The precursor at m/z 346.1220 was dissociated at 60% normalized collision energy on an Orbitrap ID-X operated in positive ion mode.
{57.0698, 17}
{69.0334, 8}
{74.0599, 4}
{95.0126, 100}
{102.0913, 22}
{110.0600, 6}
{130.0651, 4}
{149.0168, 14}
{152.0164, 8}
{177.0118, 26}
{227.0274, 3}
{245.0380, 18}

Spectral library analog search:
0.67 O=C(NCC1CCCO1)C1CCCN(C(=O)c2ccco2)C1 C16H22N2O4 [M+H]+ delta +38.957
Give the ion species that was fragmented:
[M+H]+
Candidate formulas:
C17H19N3O3S (0.0 ppm), C9H21ClFN7O2S (-0.8 ppm), C20H15F4N (+1.9 ppm), C11H22Cl2FN5O2 (+3.7 ppm); 36 CHNOPSFCl formulas within 5 ppm
Determine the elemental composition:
C17H19N3O3S
MS2 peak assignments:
177.0118 C8H5N2OS+, 102.0913 C5H12NO+, 95.0126 C5H3O2+
What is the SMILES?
CCCCC(=O)NC(=S)Nc1cccc(NC(=O)c2ccco2)c1
